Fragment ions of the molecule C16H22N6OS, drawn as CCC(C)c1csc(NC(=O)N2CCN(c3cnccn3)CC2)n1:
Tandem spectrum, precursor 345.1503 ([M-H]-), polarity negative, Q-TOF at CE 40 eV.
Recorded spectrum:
163.099/1.00, 94.041/0.72, 155.065/0.07, 134.073/0.05, 231.100/0.04
97.994/0.03, 108.057/0.02, 113.043/0.02
